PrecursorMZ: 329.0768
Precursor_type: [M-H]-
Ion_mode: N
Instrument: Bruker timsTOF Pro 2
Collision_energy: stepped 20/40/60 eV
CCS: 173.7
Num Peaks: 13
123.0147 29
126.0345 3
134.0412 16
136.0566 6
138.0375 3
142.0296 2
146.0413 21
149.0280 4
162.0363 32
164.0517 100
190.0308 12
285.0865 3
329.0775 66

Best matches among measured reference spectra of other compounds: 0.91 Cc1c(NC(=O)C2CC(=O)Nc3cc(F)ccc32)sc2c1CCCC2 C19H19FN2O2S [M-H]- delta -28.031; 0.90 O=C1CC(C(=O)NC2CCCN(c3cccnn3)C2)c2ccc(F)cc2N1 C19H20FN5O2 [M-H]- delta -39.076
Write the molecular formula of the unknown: C17H15FN2O2S
Parent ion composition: C17H14FN2O2S-
Main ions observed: 164.0517 C9H7FNO-, 162.0363 C9H5FNO-, 123.0147 C6H5NS-
Proposed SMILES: CSc1ccccc1NC(=O)C1CC(=O)Nc2cc(F)ccc21
